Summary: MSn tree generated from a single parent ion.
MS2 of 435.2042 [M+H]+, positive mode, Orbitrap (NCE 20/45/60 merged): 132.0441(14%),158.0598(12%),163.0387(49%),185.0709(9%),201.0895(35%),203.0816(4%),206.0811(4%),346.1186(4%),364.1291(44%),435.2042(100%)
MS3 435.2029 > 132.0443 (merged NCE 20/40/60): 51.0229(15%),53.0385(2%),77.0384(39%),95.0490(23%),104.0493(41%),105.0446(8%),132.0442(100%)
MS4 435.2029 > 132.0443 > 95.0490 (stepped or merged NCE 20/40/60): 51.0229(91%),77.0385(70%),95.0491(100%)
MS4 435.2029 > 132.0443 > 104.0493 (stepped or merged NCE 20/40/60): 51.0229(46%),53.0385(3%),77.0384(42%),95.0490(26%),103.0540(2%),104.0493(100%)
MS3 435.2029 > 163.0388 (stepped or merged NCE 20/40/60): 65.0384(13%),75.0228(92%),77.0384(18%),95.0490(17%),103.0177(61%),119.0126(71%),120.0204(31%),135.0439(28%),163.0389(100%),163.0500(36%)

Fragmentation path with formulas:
C24H27N4O4+ -(C16H21N3O3)-> C8H6NO+ -(CO)-> C7H6N+
C24H27N4O4+ -(C15H20N4O)-> C9H7O3+
Q: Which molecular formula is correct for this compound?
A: C24H26N4O4
Q: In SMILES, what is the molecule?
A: COC(=O)c1ccc(C(=O)NCc2nn(CCN3CCCC3)c(=O)c3ccccc23)cc1
